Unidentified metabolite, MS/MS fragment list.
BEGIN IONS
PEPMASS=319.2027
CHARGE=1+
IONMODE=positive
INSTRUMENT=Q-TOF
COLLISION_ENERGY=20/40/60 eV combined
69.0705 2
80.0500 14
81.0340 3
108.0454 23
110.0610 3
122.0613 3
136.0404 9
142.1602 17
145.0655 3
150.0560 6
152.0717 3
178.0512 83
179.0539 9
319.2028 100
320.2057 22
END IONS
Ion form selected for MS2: [M+H]+
Neutral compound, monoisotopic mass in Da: 318.1943
Neutral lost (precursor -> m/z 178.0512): C9H19N
State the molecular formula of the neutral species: C18H26N2O3
Predicted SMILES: CC(=O)Nc1ccc(O)c(C(=O)N2CCCC2CCC(C)C)c1
